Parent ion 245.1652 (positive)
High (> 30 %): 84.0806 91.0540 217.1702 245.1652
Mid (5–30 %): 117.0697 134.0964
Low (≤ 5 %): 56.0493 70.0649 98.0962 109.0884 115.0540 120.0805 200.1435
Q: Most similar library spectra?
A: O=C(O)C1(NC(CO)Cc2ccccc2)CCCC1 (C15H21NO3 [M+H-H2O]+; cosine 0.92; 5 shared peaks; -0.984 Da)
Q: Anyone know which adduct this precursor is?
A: [M+H]+
Q: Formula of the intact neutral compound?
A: C15H20N2O
Q: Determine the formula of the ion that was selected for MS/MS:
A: C15H21N2O+
Q: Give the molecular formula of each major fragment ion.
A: 217.1702 C14H21N2+; 200.1435 C14H18N+; 134.0964 C9H12N+; 117.0697 C9H9+; 91.0540 C7H7+; 84.0806 C5H10N+; 56.0493 C3H6N+
Q: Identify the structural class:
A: Organic acids and derivatives > Carboxylic acids and derivatives > Amino acids, peptides, and analogues
Q: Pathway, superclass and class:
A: Alkaloids; Lysine alkaloids
Q: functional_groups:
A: lactam, tertiary amine, benzene ring, piperidine, piperazine
Q: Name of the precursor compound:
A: Verruculotoxin
Q: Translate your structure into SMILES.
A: O=C1NC(Cc2ccccc2)CN2CCCCC12
Q: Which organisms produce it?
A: Talaromyces verruculosus
Q: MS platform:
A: Orbitrap ID-X
Q: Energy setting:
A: stepped or merged NCE 20/30/60
